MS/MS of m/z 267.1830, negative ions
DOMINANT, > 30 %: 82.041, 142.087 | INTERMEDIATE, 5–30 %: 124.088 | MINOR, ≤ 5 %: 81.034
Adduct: [M-H]-
Neutral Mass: 268.1899
Formula: C13H24N4O2
Smiles: CCCn1nccc1NC(=O)NC(CO)C(C)(C)C
Instrument: Bruker timsTOF Pro 2
Collision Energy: stepped 20/40/60 eV
Ccs: 168.7
